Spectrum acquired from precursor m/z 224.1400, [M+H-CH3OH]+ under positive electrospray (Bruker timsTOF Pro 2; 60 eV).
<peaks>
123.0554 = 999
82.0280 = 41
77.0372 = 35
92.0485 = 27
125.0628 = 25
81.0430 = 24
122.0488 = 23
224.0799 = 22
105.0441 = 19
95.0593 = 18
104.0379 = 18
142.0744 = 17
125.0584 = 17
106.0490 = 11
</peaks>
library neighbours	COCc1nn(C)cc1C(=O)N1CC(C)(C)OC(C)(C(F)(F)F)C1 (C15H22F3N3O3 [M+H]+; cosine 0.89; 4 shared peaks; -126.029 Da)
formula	C12H21N3O3
fragments	123.0554 C6H7N2O+; 82.0280 C4H4NO+
rdbe	4
smiles	COCCN(CCOC)C(=O)c1cnn(C)c1C
name	N,N-bis(2-methoxyethyl)-1,5-dimethyl-1H-pyrazole-4-carboxamide
